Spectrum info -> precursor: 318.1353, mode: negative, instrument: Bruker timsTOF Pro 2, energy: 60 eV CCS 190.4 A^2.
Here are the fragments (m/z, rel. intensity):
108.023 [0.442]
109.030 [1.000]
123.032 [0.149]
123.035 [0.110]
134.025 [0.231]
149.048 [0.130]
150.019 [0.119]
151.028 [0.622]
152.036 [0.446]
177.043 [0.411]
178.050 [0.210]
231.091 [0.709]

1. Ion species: [M-H]-
2. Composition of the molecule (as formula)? C17H21NO5
3. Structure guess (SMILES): CCOc1cc(C(=O)NC2CC=CCC2)ccc1OCC(=O)O
